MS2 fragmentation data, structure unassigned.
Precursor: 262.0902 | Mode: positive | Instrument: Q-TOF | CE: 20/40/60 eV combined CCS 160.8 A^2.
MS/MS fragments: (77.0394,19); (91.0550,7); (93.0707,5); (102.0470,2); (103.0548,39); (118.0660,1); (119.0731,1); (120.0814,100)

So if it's [M+H]+, the molecule itself is 262.0902 - 1.0073 = 261.0829 Da.
Of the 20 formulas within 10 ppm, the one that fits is C14H15NO2S (+2.2 ppm, RDBE 8).
Observed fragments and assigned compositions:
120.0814 C8H10N+, loss of C6H6O2S
103.0548 C8H7+, loss of C6H9NO2S
93.0707 C7H9+, loss of C7H7NO2S
91.0550 C7H7+, loss of C7H9NO2S; benzyl/tropylium
77.0394 C6H5+, loss of C8H11NO2S; phenyl
Fragment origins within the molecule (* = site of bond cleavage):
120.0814 *C(CN)c1ccccc1
103.0548 *CC(*)c1ccccc1
93.0707 *C(*)c1ccccc1
91.0550 *C(*)c1ccccc1
Assigned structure NCC(c1ccccc1)S(=O)(=O)c1ccccc1; molecular formula C14H15NO2S.
